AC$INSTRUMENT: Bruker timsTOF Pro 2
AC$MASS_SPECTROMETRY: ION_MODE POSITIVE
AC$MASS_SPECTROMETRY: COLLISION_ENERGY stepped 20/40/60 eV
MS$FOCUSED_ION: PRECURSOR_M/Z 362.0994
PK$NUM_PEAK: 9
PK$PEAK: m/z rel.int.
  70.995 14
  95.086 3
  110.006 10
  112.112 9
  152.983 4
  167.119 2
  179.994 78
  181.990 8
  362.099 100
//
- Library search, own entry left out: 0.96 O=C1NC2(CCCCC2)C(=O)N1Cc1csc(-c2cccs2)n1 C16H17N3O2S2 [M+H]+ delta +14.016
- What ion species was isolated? [M+H]+
- Neutral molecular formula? C17H19N3O2S2
- Best-matching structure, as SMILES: O=C1NC2(CCCCCC2)C(=O)N1Cc1csc(-c2cccs2)n1
